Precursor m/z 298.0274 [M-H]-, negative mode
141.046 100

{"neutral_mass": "299.0340", "formula": "C12H8F3N3OS", "smiles": "o1c(SCC(F)(F)F)nnc1-c1c[nH]c2ccccc12", "name": "3-{5-[(2,2,2-trifluoroethyl)sulfanyl]-1,3,4-oxadiazol-2-yl}-1H-indole", "instrument": "Bruker timsTOF Pro 2", "collision_energy": "20 eV", "ccs": "161.2"}
